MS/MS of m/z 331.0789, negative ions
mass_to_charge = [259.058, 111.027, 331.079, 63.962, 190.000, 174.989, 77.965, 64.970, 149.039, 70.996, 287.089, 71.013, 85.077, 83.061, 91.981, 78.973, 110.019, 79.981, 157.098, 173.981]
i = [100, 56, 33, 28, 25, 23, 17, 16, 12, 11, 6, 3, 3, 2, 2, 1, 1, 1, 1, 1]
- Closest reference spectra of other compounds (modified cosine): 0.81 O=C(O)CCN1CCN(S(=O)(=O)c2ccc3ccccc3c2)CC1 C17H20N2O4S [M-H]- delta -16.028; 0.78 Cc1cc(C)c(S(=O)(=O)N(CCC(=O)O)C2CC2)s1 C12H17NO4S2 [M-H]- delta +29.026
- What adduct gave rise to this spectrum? [M-H]-
- State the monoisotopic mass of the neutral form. 332.0864
- Formula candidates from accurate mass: C9H16F3N4O4P (+0.2 ppm), C13H20N2O4S2 (-0.8 ppm), C8H21ClN6O2S2 (+1.8 ppm), C13H15ClF2N4O2 (+3.1 ppm); 41 CHNOPSFCl formulas within 5 ppm
- Candidate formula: C13H20N2O4S2
- Annotation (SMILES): Cc1cc(C)c(S(=O)(=O)N2CCN(CCC(=O)O)CC2)s1
- Instrument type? Orbitrap ID-X, MSn scans merged into one pseudo-MS2
- Energy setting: stepped or merged NCE 20/30/40/60
